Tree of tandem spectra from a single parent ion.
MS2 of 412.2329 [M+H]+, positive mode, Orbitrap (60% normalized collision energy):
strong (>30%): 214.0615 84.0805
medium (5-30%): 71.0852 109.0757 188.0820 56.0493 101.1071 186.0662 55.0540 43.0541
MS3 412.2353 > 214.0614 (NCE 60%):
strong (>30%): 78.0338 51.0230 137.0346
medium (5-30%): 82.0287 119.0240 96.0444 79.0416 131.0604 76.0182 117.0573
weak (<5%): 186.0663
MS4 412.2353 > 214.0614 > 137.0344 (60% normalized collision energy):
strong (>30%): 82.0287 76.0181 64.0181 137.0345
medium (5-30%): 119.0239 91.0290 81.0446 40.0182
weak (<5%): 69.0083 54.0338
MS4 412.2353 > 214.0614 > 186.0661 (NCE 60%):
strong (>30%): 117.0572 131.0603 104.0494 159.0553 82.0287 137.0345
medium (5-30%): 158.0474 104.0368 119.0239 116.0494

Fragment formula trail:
C22H30N5O3+ -(C11H22N2O)-> C11H8N3O2+ -(C5H3N)-> C6H5N2O2+
C22H30N5O3+ -(C11H22N2O)-> C11H8N3O2+ -(CO)-> C10H8N3O+
1. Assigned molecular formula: C22H29N5O3
2. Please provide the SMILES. CCC(CC)C(=O)N1CCC(NC(=O)Nc2ccc(Oc3cccnc3)nc2)CC1
